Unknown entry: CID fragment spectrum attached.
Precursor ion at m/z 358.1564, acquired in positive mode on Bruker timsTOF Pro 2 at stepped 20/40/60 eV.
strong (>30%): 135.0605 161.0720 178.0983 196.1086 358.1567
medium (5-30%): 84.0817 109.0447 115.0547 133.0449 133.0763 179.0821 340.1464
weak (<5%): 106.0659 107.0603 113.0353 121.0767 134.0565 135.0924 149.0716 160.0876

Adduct [M+H]+ -> M = 358.1564 - 1.0073 = 357.1491 Da
Of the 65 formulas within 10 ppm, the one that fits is C19H20FN3O3 (+0.7 ppm, RDBE 11).
Can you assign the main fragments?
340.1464 C19H19FN3O2+, loss of water (H2O)
196.1086 C9H14N3O2+, loss of C10H7FO
135.0605 C9H8F+, loss of C10H13N3O3
133.0763 C8H9N2+, loss of C11H12FNO3
133.0449 C9H6F+, loss of C10H15N3O3
115.0547 C9H7+, loss of C10H14FN3O3
109.0447 C7H6F+, loss of C12H15N3O3; fluorobenzyl
84.0817 C5H10N+, loss of C14H11FN2O3; tetrahydropyridinium (piperidine type)
Fragment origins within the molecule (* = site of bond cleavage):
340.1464 *C(=O)c1cn[nH]c1C1CCCCN1C(=O)CC=Cc1ccc(F)cc1
196.1086 *N1CCCCC1c1[nH]ncc1C(=O)O
135.0605 *CC=Cc1ccc(F)cc1
133.0449 *CC=Cc1ccc(F)cc1
Hence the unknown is O=C(O)c1cn[nH]c1C1CCCCN1C(=O)CC=Cc1ccc(F)cc1, corresponding to C19H20FN3O3.
